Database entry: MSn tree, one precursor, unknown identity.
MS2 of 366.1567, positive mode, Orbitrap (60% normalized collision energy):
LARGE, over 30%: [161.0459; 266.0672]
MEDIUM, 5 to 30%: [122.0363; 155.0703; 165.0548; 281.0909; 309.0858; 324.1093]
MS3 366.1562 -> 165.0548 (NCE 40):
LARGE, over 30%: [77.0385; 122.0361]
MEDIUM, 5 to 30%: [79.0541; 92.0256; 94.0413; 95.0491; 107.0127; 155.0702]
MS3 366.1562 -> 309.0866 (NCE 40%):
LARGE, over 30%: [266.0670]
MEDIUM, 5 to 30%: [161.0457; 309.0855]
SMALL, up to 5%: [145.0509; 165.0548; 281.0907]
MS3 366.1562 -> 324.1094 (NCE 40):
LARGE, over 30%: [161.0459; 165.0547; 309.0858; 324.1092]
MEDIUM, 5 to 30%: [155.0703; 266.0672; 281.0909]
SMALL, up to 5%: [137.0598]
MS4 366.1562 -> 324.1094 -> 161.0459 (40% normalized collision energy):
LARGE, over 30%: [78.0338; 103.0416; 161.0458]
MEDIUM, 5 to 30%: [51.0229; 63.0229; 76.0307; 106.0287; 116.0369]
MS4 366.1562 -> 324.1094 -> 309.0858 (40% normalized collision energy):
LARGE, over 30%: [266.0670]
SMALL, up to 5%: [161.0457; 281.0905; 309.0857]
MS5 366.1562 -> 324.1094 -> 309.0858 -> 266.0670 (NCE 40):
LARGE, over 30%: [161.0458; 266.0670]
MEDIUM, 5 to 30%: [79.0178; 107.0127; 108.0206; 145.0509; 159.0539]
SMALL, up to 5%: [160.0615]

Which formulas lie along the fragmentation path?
C19H20N5O3+ -(C4H9)-> C15H11N5O3+
C19H20N5O3+ -(C3H6)-> C16H14N5O3+ -(CH3)-> C15H11N5O3+
{"adduct": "[M+H]+", "formula": "C19H19N5O3", "smiles": "COc1cc(OC)cc(-c2nc(-c3ccc4nnn(C(C)C)c4c3)no2)c1", "name": "6-[5-(3,5-DIMETHOXYPHENYL)-1,2,4-OXADIAZOL-3-YL]-1-(PROPAN-2-YL)-1H-1,2,3-BENZOTRIAZOLE"}
